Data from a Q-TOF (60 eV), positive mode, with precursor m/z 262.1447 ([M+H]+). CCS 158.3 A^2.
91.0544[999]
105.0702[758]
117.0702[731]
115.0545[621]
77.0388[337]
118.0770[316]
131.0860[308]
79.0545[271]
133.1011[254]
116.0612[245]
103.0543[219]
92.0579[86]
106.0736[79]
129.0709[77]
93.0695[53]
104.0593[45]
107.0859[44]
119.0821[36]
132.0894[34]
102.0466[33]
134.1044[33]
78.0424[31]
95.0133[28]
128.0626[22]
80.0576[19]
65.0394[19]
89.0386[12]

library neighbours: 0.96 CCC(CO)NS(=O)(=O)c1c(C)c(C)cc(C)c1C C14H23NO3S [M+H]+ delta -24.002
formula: C15H19NO3
fragments: 117.0702 C9H9+; 115.0545 C9H7+; 105.0702 C8H9+; 91.0544 C7H7+; 77.0388 C6H5+
groups: carboxylic acid; amide; benzene ring
name: 1-{[2-(2,4-dimethylphenyl)ethyl]carbamoyl}cyclopropane-1-carboxylic acid
smiles: Cc1ccc(CCNC(=O)C2(C(=O)O)CC2)c(C)c1
